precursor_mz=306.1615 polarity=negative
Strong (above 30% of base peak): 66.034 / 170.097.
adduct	[M-H]-
formula	C19H21N3O
smiles	CC(C)c1cc(C(=O)NCCn2cccc2)c2ccccc2n1
instrument	Orbitrap ID-X
collision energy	NCE 45
